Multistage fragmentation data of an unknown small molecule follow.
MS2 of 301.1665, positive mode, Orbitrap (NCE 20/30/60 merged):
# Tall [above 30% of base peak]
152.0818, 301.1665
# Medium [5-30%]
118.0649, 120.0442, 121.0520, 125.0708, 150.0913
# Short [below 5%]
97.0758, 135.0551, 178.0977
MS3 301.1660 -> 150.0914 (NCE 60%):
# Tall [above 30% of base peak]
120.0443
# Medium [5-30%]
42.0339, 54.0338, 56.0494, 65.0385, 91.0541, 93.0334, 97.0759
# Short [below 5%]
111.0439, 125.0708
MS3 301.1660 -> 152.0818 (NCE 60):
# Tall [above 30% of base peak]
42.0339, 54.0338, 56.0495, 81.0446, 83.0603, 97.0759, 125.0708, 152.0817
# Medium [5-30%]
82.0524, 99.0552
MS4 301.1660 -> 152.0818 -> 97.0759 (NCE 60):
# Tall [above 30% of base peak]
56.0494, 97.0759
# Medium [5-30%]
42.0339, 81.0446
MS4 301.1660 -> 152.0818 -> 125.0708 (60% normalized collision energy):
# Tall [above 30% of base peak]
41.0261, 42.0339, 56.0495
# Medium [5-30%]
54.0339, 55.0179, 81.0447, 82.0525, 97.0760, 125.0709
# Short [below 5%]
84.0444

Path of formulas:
C16H21N4O2+ -(C7H9N3O)-> C9H12NO+
C16H21N4O2+ -(C9H11NO)-> C7H10N3O+ -(C2HNO)-> C5H9N2+
C16H21N4O2+ -(C9H11NO)-> C7H10N3O+ -(CHN)-> C6H9N2O+
Adduct: [M+H]+
Formula: C16H20N4O2
Smiles: COc1ccccc1N1CCN(c2nccn(C)c2=O)CC1
